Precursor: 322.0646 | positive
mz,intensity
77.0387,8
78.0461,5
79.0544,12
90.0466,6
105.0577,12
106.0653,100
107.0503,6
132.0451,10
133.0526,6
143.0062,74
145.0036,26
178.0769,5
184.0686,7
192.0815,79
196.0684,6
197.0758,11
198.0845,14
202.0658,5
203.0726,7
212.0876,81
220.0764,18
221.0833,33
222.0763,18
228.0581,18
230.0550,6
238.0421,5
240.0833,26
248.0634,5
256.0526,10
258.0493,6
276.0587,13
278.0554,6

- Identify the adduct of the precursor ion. [M+H]+
- Formulas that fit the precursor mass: C16H13ClFNO3 (+1.6 ppm), C15H13FNO4P (+2.2 ppm), C13H7N9S (+8.8 ppm), C9H18ClFNO6P (+9.0 ppm); 77 CHNOPSFCl formulas within 10 ppm
- Formula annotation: C16H13ClFNO3
- Identify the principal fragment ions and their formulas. 212.0876 C14H11FN+; 143.0062 C7H5ClF+; 106.0653 C7H8N+
- Write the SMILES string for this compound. O=C(O)Cc1cccc(NC(=O)Cc2c(F)cccc2Cl)c1
- Instrument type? Bruker timsTOF Pro 2
- Energy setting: 40 eV
- Collision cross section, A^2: 168.6
